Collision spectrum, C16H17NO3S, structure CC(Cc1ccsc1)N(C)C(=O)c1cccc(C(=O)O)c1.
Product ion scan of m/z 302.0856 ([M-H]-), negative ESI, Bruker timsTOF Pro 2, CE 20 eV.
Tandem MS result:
123.027 9
134.061 13
160.076 5
180.049 20
199.023 4
201.038 47
258.096 3
302.086 100
Ion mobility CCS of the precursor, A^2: 173.4
